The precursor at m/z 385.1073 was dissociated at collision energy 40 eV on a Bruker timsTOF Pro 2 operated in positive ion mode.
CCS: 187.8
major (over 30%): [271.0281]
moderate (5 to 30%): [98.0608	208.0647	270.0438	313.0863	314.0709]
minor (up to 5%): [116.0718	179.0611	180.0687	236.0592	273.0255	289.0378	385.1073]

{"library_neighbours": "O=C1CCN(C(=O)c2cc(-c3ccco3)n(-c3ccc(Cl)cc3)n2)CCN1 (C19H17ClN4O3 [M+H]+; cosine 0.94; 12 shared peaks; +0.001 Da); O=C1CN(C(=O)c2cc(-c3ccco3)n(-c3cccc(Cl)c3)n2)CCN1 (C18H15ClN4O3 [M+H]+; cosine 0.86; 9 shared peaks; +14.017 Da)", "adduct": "[M+H]+", "neutral_mass": "384.0989", "formula": "C19H17ClN4O3", "fragments": "314.0709 C16H13ClN3O2+; 313.0863 C16H14ClN4O+; 271.0281 C14H8ClN2O2+; 270.0438 C14H9ClN3O+; 180.0687 C12H8N2+; 98.0608 C5H8NO+", "groups": "amide; lactam; benzene ring; furan; pyrazole; aryl chloride", "smiles": "O=C(c1cc(-c2ccco2)n(-c2cccc(Cl)c2)n1)N1CCNC(=O)CC1"}
